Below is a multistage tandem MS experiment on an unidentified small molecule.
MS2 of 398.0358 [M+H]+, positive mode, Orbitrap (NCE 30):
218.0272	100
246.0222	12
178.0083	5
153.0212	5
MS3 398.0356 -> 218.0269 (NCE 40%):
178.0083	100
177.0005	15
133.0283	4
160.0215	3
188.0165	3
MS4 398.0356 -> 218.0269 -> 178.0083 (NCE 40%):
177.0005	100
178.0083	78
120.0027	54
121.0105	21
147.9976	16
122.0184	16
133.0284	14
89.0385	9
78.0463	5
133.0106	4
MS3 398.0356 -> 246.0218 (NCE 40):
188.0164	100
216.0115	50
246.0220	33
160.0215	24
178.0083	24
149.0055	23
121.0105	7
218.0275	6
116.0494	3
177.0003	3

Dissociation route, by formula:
C19H13ClN3O3S+ -(C8H5ClN2O)-> C11H8NO2S+ -(C2H2N)-> C9H6O2S+
Formula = C19H12ClN3O3S
Smiles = Clc1ccccc1-c1noc(Cc2nc(-c3ccc4c(c3)OCO4)cs2)n1
